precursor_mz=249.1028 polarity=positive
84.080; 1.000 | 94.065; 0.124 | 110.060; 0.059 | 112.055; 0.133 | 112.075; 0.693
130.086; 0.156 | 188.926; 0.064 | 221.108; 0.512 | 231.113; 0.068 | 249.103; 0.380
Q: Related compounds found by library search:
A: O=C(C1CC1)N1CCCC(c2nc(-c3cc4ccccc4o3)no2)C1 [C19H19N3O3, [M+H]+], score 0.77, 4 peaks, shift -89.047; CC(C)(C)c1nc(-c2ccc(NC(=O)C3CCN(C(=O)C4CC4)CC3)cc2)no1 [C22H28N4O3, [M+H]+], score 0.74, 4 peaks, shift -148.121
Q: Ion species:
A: [M+H-H2O]+
Q: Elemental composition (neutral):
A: C13H15FN2O3
Q: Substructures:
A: carboxylic acid; urea; benzene ring; piperidine; aryl fluoride
Q: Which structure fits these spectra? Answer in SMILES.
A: O=C(O)C1CCCN(C(=O)Nc2ccccc2F)C1
Q: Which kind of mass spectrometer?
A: Orbitrap ID-X
Q: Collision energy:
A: NCE 20%
